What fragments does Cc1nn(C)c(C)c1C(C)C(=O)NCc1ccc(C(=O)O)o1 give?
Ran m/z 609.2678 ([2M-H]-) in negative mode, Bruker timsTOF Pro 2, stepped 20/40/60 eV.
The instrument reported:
# ProductMz  INTENSITY %  Annotation
96.046  6  C5H6NO-
180.115  8  C9H14N3O-
260.141  100  C14H18N3O2-
304.130  93  C15H18N3O4-
